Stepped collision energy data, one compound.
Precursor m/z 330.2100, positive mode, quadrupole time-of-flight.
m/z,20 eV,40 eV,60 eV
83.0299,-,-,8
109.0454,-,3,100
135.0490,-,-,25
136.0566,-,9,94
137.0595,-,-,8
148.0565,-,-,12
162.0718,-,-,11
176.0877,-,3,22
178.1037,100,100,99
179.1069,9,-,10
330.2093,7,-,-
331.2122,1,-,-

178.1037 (C11H13FN+) dominates at low energy and 109.0454 (C7H6F+) at high energy.
adduct	[M+H]+
formula	C18H24FN5
smiles	Fc1cccc(N2CCCC2)c1CN1CCCC(c2nnc[nH]2)C1
